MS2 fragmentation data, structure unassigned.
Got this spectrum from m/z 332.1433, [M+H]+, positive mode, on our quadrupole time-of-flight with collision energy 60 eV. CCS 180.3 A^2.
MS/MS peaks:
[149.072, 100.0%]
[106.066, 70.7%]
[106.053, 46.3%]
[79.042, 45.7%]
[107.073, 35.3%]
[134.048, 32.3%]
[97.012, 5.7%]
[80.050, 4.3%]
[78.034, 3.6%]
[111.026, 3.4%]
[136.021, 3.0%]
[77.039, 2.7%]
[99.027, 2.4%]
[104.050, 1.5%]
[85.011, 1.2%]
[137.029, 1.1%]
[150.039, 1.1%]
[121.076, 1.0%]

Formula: C17H21N3O2S
Groups: urea; pyridine; morpholine; thiophene
Smiles: CC1CN(C(=O)NC(C)c2cccnc2)CC(c2ccsc2)O1
Name: 2-methyl-N-[1-(pyridin-3-yl)ethyl]-6-(thiophen-3-yl)morpholine-4-carboxamide
